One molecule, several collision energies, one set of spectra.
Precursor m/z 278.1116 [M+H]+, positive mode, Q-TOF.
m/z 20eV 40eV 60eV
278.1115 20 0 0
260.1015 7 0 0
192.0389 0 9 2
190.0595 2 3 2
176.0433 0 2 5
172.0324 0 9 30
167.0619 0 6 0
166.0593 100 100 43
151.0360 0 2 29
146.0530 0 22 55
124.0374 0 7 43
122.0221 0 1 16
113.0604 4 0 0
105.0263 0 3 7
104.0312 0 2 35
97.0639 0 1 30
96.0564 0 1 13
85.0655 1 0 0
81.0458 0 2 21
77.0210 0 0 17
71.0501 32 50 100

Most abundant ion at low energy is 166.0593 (C5H7F3N3+); at high energy it is 71.0501 (C4H7O+).
{"fragments": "166.0593 C5H7F3N3+; 146.0530 C5H6F2N3+; 97.0639 C6H9O+; 71.0501 C4H7O+", "formula": "C11H14F3N3O2", "smiles": "Cn1nc(NC(=O)CC2CCCO2)cc1C(F)(F)F"}
